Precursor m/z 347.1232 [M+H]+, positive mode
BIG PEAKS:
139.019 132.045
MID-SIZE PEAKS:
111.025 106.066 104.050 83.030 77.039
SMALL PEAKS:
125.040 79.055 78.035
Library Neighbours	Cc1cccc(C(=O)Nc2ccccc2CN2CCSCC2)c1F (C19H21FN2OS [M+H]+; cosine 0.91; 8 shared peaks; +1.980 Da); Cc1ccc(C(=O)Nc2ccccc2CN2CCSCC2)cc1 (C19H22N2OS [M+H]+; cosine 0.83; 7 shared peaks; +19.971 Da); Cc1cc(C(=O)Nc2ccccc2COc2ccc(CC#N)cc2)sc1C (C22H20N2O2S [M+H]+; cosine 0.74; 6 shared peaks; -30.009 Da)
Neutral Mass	346.1151
Candidate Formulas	C18H19FN2O2S (+2.3 ppm), C11H24Cl2N4O4 (-4.4 ppm), C11H23ClN2O8 (+4.7 ppm), C21H18N2OS (+5.6 ppm); 89 CHNOPSFCl formulas within 10 ppm
Formula	C18H19FN2O2S
Fragments	139.019 C7H4FO2+; 132.045 C8H6NO+; 104.050 C7H6N+
Diagnostic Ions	77.039 = phenyl
Smiles	O=C(Nc1ccccc1CN1CCSCC1)c1ccc(O)cc1F
Instrument	Bruker timsTOF Pro 2
Collision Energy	60 eV
Ccs	180.2
